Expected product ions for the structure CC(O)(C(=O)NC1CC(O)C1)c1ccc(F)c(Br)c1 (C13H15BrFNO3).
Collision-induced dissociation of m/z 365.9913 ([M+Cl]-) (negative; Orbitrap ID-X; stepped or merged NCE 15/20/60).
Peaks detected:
41.9983; 13
61.9879; 65
78.9189; 8
86.0248; 6
259.9733; 6
330.0148; 63
365.9914; 100
